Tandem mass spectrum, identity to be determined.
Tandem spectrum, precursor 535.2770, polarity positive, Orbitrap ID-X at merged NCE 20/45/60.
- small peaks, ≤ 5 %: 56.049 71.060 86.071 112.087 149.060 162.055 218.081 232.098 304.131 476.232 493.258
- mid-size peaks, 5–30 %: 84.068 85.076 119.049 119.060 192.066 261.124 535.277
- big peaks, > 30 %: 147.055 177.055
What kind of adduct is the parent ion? [M+H]+
Neutral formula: C27H34N8O4
Proposed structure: COC(=O)c1cc(CN2CCN(C(=N)N)CC2)cc(C(=O)N2CCN(C(=O)c3ccc(C(=N)N)cc3)CC2)c1
